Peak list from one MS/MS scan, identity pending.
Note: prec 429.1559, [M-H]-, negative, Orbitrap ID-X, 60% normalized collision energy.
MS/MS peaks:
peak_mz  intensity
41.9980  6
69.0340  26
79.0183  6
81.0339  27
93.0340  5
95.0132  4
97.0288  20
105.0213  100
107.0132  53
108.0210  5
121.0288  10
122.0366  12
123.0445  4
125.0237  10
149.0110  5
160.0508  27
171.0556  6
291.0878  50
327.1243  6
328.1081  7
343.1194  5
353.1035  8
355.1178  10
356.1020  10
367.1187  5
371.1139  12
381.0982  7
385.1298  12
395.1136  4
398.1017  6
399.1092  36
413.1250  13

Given [M-H]-, one obtains M = 429.1559 + 1.0073 = 430.1632 Da.
Candidates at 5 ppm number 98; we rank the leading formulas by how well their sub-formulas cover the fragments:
C18H23N8O3P +0.2 ppm, 100%
C20H26F3N2O3P -0.3 ppm, 100%
C19H23ClN8O2 -0.2 ppm, 98%
C24H22N4O4 -2.2 ppm, 98%
C14H20F2N10O4 -1.2 ppm, 96%
Coverage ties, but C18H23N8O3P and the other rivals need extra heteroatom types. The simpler C24H22N4O4 is right (-2.2 ppm; RDBE 16).
Sub-formulas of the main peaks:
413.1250 C23H17N4O4-, loss of CH4
399.1092 C22H15N4O4-, loss of C2H6
385.1298 C22H17N4O3-, loss of C2H4O
371.1139 C21H15N4O3-, loss of C3H6O
355.1178 C21H15N4O2-, loss of C3H6O2 (methyl acetate or propionic acid)
353.1035 C21H13N4O2-, loss of C3H8O2
291.0878 C16H11N4O2-, loss of C8H10O2
160.0508 C8H6N3O-, loss of C16H15NO3
121.0288 C7H5O2-, loss of C17H16N4O2
Annotation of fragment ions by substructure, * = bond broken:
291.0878 *C(=O)Nc1ccc(-n2c(C)nc3ncccc3c2=O)cc1C
160.0508 *n1c(C)nc2ncccc2c1=O
Our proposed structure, COc1ccc(C(=O)Nc2ccc(-n3c(C)nc4ncccc4c3=O)cc2C)cc1OC, matches the formula C24H22N4O4.
